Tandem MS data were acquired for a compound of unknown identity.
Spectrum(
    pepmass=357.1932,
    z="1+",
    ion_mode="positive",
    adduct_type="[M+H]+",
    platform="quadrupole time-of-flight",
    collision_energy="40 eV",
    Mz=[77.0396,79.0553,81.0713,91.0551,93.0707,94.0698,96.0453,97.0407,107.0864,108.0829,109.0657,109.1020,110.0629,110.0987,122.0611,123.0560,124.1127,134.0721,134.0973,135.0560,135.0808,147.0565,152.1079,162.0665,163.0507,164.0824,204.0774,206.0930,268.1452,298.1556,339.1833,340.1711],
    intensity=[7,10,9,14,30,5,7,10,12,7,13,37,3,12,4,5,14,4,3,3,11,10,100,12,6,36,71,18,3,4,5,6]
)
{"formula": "C19H24N4O3", "smiles": "Cc1nc(COc2ccc(NC(=O)CC3CC4CCC(C3)N4)cc2)no1"}
